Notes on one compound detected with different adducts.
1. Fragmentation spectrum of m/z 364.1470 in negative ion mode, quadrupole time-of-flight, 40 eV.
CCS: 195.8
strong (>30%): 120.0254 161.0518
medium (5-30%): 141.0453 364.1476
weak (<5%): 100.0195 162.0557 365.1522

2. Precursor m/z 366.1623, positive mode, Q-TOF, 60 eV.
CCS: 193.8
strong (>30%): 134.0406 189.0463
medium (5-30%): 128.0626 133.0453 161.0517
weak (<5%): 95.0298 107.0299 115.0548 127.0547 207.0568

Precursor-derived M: 365.1543 from 364.1470 as [M-H]-, 365.1550 from 366.1623 as [M+H]+.
FORMULA: C21H20FN3O2
FRAGMENTS: from the [M-H]- precursor, 161.0518 C9H6FN2-; 141.0453 C9H5N2-
SMILES: O=C(NCC1CCOC1c1ccccc1)c1cc(-c2ccc(F)cc2)[nH]n1
NAME: 5-(4-fluorophenyl)-N-{[(2R,3S)-2-phenyloxolan-3-yl]methyl}-1H-pyrazole-3-carboxamide
